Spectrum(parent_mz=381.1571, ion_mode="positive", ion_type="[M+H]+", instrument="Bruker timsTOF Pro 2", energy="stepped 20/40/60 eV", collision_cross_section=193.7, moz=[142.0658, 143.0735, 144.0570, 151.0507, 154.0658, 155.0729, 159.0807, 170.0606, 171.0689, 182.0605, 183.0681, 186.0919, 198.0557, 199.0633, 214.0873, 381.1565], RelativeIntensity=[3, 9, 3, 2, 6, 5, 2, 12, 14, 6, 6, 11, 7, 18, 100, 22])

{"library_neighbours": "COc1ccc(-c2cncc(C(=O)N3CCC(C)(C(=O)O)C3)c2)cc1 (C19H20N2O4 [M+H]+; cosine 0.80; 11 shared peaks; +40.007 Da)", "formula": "C20H20N4O4", "groups": "amide, methoxy, benzene ring, pyridine", "smiles": "COc1cccc(Oc2ncccc2CNC(=O)c2c(C)c(C)n[nH]c2=O)c1"}
